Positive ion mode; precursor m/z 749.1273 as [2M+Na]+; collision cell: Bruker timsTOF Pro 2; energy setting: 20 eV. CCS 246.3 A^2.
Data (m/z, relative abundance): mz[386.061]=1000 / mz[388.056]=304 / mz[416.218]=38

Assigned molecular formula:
C18H18ClNO3S
